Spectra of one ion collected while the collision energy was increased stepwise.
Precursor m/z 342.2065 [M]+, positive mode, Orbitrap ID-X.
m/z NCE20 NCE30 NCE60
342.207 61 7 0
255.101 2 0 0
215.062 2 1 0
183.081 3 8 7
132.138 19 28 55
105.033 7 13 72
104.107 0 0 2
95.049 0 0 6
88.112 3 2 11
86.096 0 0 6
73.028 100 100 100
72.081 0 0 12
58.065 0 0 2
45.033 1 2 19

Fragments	132.138 C7H18NO+, 105.033 C7H5O+, 88.112 C5H14N+, 73.028 C3H5O2+, 72.081 C4H10N+, 45.033 C2H5O+
Formula	C21H28NO3+
Smiles	CC[N+](C)(CC)CCOC(=O)C(O)(c1ccccc1)c1ccccc1
Name	Methylbenactyzium
